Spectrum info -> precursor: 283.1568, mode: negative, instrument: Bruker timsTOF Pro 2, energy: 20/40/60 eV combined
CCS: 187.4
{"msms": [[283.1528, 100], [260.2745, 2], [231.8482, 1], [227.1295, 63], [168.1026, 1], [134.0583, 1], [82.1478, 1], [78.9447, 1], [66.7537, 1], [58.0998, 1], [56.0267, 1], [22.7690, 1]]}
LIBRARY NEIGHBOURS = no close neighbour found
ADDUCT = [M-H]-
NEUTRAL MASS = 284.1637
CANDIDATE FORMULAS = C16H20N4O (+1.3 ppm), C9H17FN10 (+6.7 ppm), C9H25N4O4P (+9.6 ppm); 17 CHNOPSFCl formulas within 10 ppm
FORMULA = C16H20N4O
FRAGMENTS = 227.1295 C13H15N4-
SMILES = CCC(=O)N1CCC(c2cc(-c3ccncc3)[nH]n2)CC1
